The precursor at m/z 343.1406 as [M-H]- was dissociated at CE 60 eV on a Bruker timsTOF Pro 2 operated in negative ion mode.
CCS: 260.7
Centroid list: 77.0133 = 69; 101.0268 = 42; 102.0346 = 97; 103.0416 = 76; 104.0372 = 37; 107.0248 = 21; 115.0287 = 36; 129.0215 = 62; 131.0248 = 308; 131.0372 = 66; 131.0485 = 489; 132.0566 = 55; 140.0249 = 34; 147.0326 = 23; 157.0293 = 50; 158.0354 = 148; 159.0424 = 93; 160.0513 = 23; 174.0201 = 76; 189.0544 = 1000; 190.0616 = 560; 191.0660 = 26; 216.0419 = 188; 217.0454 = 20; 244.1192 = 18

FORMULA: C17H20N4O4
SMILES: COC(=O)c1n[nH]c2ccc(NC(=O)CN3CCCCCC3=O)cc12
NAME: methyl 5-[2-(2-oxoazepan-1-yl)acetamido]-1H-indazole-3-carboxylate
